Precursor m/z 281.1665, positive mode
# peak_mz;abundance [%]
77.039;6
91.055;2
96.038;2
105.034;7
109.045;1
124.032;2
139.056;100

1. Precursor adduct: [M+H]+
2. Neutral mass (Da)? 280.1587
3. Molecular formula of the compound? C15H21FN2O2
4. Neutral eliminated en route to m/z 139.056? C7H14N2O
5. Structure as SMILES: COc1ccc(CNC2(C(N)=O)CCCCC2)cc1F
6. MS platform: Bruker timsTOF Pro 2
7. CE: 40 eV
8. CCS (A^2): 167.3
